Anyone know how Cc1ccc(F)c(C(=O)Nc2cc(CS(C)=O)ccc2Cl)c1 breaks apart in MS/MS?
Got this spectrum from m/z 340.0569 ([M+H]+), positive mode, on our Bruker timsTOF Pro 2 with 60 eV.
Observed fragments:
**W, 0-5%** 192.0816 206.0597 [C14H8NO+] 220.0763 226.0659 [C14H9FNO+]
**M, 5-30%** 109.0454 [C7H6F+] 137.0408 [C8H6FO+] 212.0876 [C14H11FN+]
**S, 30-100%** 77.0400 105.0342 106.0421 240.0828 [C15H11FNO+] 241.0895 [C15H12FNO+]
